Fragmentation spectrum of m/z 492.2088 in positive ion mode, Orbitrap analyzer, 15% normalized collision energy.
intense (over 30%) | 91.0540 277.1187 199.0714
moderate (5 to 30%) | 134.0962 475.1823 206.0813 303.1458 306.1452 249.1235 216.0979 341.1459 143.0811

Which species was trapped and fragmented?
[M+H]+
Which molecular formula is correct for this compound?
C22H29N5O8
Output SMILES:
CCOC(=O)C=CC(=O)N(CC(N)=O)NC(=O)C(C)NC(=O)C(C)NC(=O)OCc1ccccc1
